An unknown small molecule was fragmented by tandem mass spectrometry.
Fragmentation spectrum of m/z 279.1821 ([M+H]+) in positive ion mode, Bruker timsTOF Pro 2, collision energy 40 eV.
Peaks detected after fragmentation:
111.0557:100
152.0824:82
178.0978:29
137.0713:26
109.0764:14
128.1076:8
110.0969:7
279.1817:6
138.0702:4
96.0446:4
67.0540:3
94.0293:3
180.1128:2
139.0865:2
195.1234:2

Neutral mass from [M+H]+: 279.1821 - 1.0073 = 278.1748 Da.
My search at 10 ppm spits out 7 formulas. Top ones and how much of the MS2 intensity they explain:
C14H22N4O2 +2.0 ppm, 98%
C11H23FN4O3 -2.1 ppm, 7%
C9H23ClN8 +5.0 ppm, 52%
best_formula=C14H22N4O2 ppm_error=+2.0 rdbe=6
Fragment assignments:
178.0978 C9H12N3O+, loss of C5H11NO
152.0824 C7H10N3O+, loss of C7H13NO
137.0713 C7H9N2O+, loss of C7H14N2O
128.1076 C7H14NO+, loss of C7H9N3O
111.0557 C5H7N2O+, loss of C9H16N2O
110.0969 C7H12N+, loss of C7H11N3O2
109.0764 C6H9N2+, loss of C8H14N2O2
96.0446 C5H6NO+, loss of C9H17N3O
67.0540 C5H7+, loss of C9H16N4O2
Which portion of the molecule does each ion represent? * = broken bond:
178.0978 *CCN(CC*)c1cc(OC)ncn1
111.0557 *c1cc(OC)ncn1
96.0446 *N(*)C1CCCC1O
67.0540 *C1CCCC1*
Candidate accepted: COc1cc(N2CCN(C3CCCC3O)CC2)ncn1, C14H22N4O2.
